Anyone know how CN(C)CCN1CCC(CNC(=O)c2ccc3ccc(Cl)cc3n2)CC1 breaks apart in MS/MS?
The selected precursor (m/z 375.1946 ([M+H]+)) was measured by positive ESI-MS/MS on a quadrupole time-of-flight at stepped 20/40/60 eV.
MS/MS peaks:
- 30-100%: 162.011; 330.138; 375.196
- 5-30%: 72.082; 124.113; 167.119; 287.096
- 0-5%: 164.027; 189.022; 190.006; 190.042; 219.033; 312.126
Collision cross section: 195.6
